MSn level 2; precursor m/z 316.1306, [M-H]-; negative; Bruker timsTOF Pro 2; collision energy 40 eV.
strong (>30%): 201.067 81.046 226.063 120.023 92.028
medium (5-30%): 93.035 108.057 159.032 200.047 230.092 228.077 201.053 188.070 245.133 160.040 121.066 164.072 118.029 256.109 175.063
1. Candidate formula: C16H19N3O4
2. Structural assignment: CCOc1ccc(C(=O)Nc2cnn(C(C)(C)C(=O)O)c2)cc1
3. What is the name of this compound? 2-[4-(4-ethoxybenzamido)-1H-pyrazol-1-yl]-2-methylpropanoic acid
